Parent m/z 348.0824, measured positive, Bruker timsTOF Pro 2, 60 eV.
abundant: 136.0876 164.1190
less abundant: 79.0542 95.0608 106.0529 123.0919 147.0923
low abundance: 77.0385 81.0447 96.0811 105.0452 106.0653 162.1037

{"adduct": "[M+H]+", "formula": "C15H18BrN5", "smiles": "Cc1nc2c(c(NCc3cc(Br)cnc3N)n1)CCCC2"}
